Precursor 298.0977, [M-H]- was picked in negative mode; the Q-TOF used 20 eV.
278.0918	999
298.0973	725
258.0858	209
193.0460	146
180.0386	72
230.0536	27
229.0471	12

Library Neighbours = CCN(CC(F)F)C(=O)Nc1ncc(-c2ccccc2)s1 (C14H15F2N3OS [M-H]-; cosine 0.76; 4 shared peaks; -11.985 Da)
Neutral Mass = 299.1046
Formula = C14H13F4N3
Precursor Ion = C14H12F4N3-
Smiles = Fc1cc2ncc(NCC3CCCC3(F)F)nc2cc1F
